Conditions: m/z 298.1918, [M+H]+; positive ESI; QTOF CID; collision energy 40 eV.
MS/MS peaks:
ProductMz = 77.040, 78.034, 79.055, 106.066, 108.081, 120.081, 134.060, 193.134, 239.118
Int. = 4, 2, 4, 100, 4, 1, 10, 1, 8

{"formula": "C18H23N3O", "smiles": "Cc1cc(NCc2cccnc2C)ccc1C(=O)NC(C)C"}
